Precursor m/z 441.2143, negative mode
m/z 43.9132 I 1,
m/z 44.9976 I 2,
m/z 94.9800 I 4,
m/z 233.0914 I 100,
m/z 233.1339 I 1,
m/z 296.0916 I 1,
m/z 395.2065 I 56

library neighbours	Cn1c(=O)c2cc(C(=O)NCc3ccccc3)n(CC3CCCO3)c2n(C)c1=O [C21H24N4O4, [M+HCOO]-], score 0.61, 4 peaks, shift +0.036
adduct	[M+HCOO]-
formula	C22H28N4O3
smiles	CC(C)C(NC(=O)N1CCN(c2ccccc2)CC1)C(=O)Nc1ccc(O)cc1
instrument	Orbitrap ID-X
collision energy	NCE 20%
